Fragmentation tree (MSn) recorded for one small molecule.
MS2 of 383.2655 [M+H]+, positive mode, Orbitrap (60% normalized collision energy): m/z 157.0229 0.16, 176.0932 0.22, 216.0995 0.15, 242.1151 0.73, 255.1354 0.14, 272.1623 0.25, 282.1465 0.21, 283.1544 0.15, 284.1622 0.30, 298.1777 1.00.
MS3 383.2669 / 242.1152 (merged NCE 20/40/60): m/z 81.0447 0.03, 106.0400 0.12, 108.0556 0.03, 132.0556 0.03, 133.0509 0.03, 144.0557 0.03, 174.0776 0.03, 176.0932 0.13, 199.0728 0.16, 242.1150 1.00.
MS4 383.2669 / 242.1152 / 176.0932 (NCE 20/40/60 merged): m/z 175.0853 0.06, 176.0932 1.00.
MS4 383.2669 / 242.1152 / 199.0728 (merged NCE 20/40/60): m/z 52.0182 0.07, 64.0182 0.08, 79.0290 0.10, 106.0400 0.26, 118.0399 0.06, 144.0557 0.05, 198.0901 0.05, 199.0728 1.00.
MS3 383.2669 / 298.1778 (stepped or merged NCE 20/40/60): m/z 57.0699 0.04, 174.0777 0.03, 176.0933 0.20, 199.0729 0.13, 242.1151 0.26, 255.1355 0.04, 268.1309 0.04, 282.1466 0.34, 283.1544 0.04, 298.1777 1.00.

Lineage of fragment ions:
C20H31N8+, minus C9H19N gives C11H12N7+, minus C3H2N2 gives C8H10N5+
C20H31N8+, minus C9H19N gives C11H12N7+, minus C2H5N gives C9H7N6+
C20H31N8+, minus C5H11N gives C15H20N7+
formula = C20H30N8
smiles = c1c[nH]c2nc(N3CCNC(C(C)C)C3)nc(Nc3cc(C(C)(C)C)[nH]n3)c12
name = spastazoline
